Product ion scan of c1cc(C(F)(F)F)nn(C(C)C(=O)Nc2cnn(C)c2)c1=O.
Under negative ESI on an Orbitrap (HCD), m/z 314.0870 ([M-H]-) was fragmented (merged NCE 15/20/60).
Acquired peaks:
191.0431 ... 100
149.0084 ... 67
121.0401 ... 11
41.9980 ... 7
68.9950 ... 5
129.0020 ... 4
148.0373 ... 3
151.0307 ... 3
